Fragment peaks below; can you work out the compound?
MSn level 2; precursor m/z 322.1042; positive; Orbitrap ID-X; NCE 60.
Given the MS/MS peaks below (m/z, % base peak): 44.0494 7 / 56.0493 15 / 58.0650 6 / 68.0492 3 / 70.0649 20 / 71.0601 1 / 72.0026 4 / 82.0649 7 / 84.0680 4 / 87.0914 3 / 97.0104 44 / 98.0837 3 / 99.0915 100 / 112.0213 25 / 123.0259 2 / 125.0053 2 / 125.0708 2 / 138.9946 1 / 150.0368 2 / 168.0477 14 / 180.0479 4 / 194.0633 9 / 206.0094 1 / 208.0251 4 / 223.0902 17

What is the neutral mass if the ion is [M+H]+? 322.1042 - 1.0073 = 321.0969 Da.
Q: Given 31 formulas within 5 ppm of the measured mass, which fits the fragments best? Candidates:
C15H19N3OS2 -0.1 ppm, 100%
C12H17F2N3O3S +3.3 ppm, 98%
C12H20FN3O2S2 -3.7 ppm, 98%
Coverage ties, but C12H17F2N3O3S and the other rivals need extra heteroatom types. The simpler C15H19N3OS2 is right (-0.1 ppm; RDBE 8).
Consistent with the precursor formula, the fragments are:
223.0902 C11H15N2OS+, loss of C4H5NS
168.0477 C8H10NOS+, loss of C7H10N2S
112.0213 C5H6NS+, loss of C10H14N2OS
99.0915 C5H11N2+, loss of C10H9NOS2
97.0104 C5H5S+, loss of C10H15N3OS
70.0649 C4H8N+, loss of C11H12N2OS2
56.0493 C3H6N+, loss of C12H14N2OS2
Which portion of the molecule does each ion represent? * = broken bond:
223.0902 *CN1CCN(C(=O)Cc2cccs2)CC1
112.0213 *Cc1nc(C)cs1
99.0915 *CN1CCN(*)CC1
97.0104 *Cc1cccs1
Answer: C15H19N3OS2, Cc1csc(CN2CCN(C(=O)Cc3cccs3)CC2)n1
